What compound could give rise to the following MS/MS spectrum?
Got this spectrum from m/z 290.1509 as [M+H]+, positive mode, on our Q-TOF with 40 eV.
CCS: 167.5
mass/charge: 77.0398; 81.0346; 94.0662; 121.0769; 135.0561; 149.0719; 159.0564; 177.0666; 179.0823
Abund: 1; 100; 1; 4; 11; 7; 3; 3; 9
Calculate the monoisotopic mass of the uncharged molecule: 289.1426
Looking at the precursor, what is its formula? C15H20N3O3+
Write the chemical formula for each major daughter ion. 179.0823 C9H11N2O2+; 149.0719 C8H9N2O+; 135.0561 C7H7N2O+; 121.0769 C7H9N2+; 81.0346 C5H5O+
Any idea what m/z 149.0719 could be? C8H9N2O+
To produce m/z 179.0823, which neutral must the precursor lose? C6H9NO
Molecular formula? C15H19N3O3
Total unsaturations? 8
Which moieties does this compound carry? amide; furan; pyrazole
Give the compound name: rac-(5R,7S)-N-[(furan-3-yl)methyl]-N,5,7-trimethyl-1H,4H,5H,7H-pyrano[3,4-c]pyrazole-3-carboxamide
Which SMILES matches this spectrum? CC1Cc2c(C(=O)N(C)Cc3ccoc3)n[nH]c2C(C)O1
